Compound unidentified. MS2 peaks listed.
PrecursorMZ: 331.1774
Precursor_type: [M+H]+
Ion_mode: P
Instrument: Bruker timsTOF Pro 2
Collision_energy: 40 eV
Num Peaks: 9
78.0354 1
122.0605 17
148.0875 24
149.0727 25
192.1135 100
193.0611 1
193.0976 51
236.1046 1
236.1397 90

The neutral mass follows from [M+H]+ as 331.1774 - 1.0073 = 330.1701 Da.
Within 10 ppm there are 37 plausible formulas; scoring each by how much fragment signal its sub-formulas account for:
C14H23FN4O4 -0.6 ppm, 100%
C10H22N10OS +0.7 ppm, 100%
C15H27N2O4P -2.2 ppm, 100%
C17H22N4O3 +2.8 ppm, 100%
Rather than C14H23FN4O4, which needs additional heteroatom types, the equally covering C17H22N4O3 is selected (+2.8 ppm, RDBE 9).
Given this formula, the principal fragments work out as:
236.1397 C12H18N3O2+, loss of C5H5NO
193.0976 C10H13N2O2+, loss of C7H10N2O
192.1135 C10H14N3O+, loss of C7H9NO2
149.0727 C8H9N2O+, loss of C9H14N2O2
148.0875 C8H10N3+, loss of C9H13NO3
122.0605 C7H8NO+, loss of C10H15N3O2
Candidate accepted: CC1Cc2c(C(=O)NCCn3ccccc3=O)nn(C)c2C(C)O1, C17H22N4O3.
